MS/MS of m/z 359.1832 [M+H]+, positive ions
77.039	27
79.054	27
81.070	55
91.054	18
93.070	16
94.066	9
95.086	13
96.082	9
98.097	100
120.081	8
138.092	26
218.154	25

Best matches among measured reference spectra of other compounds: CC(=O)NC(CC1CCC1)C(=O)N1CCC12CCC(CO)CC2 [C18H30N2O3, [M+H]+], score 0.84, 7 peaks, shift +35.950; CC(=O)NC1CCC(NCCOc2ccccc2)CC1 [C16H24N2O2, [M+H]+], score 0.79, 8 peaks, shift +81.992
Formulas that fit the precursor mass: C16H30Cl2F2N2 (+1.4 ppm), C17H22N6O3 (+1.6 ppm), C18H31O3PS (+7.7 ppm); 63 CHNOPSFCl formulas within 10 ppm
What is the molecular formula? C17H22N6O3
What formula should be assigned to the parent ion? C17H23N6O3+
Annotate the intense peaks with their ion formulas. 138.092 C8H12NO+; 98.097 C6H12N+; 81.070 C6H9+; 79.054 C6H7+; 77.039 C6H5+
Which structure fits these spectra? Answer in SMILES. C#CCCC1(CCC(=O)NC2CCCCC2n2cc(C(=O)O)nn2)N=N1
MS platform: Bruker timsTOF Pro 2
CE: stepped 20/40/60 eV
Collision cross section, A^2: 178.5
